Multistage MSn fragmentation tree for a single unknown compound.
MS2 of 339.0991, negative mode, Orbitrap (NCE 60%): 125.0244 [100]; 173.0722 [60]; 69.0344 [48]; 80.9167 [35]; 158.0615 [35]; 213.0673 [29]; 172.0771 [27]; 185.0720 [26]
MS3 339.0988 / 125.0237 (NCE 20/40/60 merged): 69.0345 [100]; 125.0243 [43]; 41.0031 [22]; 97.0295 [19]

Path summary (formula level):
C18H15N2O5-, minus C12H10N2O2 gives C6H5O3-
How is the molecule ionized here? [M-H]-. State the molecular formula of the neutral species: C18H16N2O5. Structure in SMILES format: Cc1cc(=O)c(OCC(=O)Nc2ccc3c(C)cc(=O)[nH]c3c2)co1.
